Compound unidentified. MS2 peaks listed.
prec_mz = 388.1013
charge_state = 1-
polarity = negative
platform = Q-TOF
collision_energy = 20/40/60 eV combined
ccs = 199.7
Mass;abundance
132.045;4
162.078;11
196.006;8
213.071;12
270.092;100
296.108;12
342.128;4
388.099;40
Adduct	[M-H]-
Precursor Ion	C15H22N3O5S2-
Fragments	296.108 C13H18N3O3S-, 270.092 C11H16N3O3S-, 213.071 C9H13N2O2S-, 196.006 C8H6NO3S-, 132.045 C8H6NO-
Formula	C15H23N3O5S2
Groups	amide, tertiary amine, sulfonamide, benzene ring
Smiles	Cc1ccc(NC(=O)CN2CCS(=O)(=O)CC2)cc1S(=O)(=O)N(C)C
